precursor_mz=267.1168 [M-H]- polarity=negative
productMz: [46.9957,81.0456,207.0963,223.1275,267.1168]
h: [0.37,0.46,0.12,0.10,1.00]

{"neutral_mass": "268.1245", "candidate_formulas": "C12H22ClFO3 (-0.3 ppm), C13H20N2O2S (-1.8 ppm), C21H16 (-4.2 ppm); 10 CHNOPSFCl formulas within 5 ppm", "formula": "C13H20N2O2S", "fragments": "223.1275 C12H19N2S-, 207.0963 C11H15N2S-, 81.0456 C4H5N2-, 46.9957 CH3S-", "smiles": "CSCC1CCC(C(=O)O)(n2cc(C)cn2)CC1", "instrument": "Orbitrap ID-X, MSn scans merged into one pseudo-MS2", "collision_energy": "stepped or merged NCE 20/30/40/60"}
